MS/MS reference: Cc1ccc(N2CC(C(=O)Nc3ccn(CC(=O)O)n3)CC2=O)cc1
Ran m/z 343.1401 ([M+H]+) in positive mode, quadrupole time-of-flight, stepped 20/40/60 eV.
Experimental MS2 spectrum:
   mass/charge     norm. int.            Ion
        91.055             14          C7H7+
        93.070              4          C7H9+
        96.056              5        C4H6N3+
       120.081            100        C8H10N+
       122.072              3        C6H8N3+
       142.062              4      C5H8N3O2+
       150.067              4       C7H8N3O+
       178.061             25      C8H8N3O2+
       196.072              4     C8H10N3O3+
       202.087              2     C12H12NO2+
       224.067             58     C9H10N3O4+
       343.141              5    C17H19N4O4+
CCS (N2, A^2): 182.9
